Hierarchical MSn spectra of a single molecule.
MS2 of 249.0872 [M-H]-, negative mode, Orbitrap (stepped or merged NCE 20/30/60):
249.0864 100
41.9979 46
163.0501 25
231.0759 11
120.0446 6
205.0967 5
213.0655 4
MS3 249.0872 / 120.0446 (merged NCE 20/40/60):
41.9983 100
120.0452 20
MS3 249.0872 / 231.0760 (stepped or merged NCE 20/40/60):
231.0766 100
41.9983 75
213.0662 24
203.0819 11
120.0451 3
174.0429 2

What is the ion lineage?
C12H13N2O4-, minus C5H7NO3 gives C7H6NO-
C12H13N2O4-, minus H2O gives C12H11N2O3-
{"formula": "C12H14N2O4", "smiles": "NC(=O)c1cccc(C(=O)NCCCC(=O)O)c1"}
